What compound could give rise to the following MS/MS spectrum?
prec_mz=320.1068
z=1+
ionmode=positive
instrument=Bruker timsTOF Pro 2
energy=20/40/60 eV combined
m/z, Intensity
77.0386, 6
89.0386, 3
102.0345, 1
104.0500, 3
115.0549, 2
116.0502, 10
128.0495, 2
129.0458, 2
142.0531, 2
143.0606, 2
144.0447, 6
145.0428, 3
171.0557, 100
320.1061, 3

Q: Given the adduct [M+H]+, what is the neutral mass? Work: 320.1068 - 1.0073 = 319.0995 Da.
Elemental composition C15H17N3O3S (+1.4 ppm, RDBE 9), picked from 60 formulas within 10 ppm.
Can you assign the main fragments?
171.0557 C10H7N2O+, loss of C5H11NO2S
77.0386 C6H5+, loss of C9H13N3O3S; phenyl
Bond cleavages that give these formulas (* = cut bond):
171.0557 *C(=O)c1cnn(-c2ccccc2)c1
77.0386 *c1ccccc1
Pretty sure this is CN(C(=O)c1cnn(-c2ccccc2)c1)C1CCS(=O)(=O)C1 - formula checks out as C15H17N3O3S.
